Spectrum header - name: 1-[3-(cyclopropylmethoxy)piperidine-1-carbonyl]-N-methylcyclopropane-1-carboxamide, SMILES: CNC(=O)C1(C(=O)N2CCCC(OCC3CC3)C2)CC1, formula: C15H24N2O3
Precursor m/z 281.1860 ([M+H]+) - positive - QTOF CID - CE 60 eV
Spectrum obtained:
| m/z | rel. int. | ion |
|---|---|---|
| 67.0547 | 9 | C5H7+ |
| 69.0335 | 19 | C4H5O+ |
| 80.0500 | 5 | C5H6N+ |
| 82.0653 | 19 | C5H8N+ |
| 84.0811 | 100 | C5H10N+ |
| 94.0660 | 4 | C6H8N+ |
| 95.0127 | 9 | C5H3O2+ |
| 97.0290 | 14 | C5H5O2+ |
| 102.0922 | 6 | C5H12NO+ |
| 110.0610 | 8 | C6H8NO+ |
| 126.0560 | 8 | C6H8NO2+ |
| 150.0654 | 4 |  |
